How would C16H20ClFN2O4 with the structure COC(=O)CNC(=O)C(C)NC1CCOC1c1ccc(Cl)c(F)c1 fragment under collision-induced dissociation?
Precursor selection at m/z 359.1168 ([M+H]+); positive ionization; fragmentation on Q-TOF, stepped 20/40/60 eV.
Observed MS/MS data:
strong (>30%): 143.007 [C7H5ClF+] 242.075 [C12H14ClFNO+]
medium (5-30%): 198.049 [C10H10ClFN+] 199.034 [C10H9ClFO+] 212.065 [C11H12ClFN+] 329.107 [C15H19ClFN2O3+] 341.107 [C16H19ClFN2O3+] 359.118 [C16H21ClFN2O4+]
Ion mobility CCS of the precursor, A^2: 184.8
